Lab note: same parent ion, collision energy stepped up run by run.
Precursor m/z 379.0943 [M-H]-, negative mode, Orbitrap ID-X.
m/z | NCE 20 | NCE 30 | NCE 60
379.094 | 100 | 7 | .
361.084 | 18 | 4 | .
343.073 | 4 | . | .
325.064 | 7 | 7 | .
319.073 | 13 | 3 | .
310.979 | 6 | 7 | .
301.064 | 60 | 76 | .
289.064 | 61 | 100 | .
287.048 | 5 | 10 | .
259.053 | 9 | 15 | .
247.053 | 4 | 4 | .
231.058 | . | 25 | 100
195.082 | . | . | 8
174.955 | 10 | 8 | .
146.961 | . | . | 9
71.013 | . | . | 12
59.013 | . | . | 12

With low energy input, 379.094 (C19H20ClO6-) is the prominent product ion; with high energy input, 231.058 (C14H12ClO-) is.
Fragments: 361.084 C19H18ClO5-, 319.073 C17H16ClO4-, 301.064 C17H14ClO3-, 289.064 C16H14ClO3-, 287.048 C16H12ClO3-, 259.053 C15H12ClO2-, 231.058 C14H12ClO-, 71.013 C3H3O2-
Formula: C19H21ClO6
Smiles: c1cc(Cc2cc(C3OC(CO)C(O)C(O)C3O)ccc2Cl)ccc1O
